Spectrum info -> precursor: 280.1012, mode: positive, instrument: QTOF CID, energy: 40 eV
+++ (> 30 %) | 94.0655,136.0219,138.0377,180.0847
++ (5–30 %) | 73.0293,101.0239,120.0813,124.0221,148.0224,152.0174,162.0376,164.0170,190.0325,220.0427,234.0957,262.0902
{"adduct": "[M+H]+", "neutral_mass": "279.0929", "precursor_ion": "C14H18NO3S+", "formula": "C14H17NO3S", "smiles": "CC1CCN(C(=O)CCC(=O)O)c2ccccc2S1"}
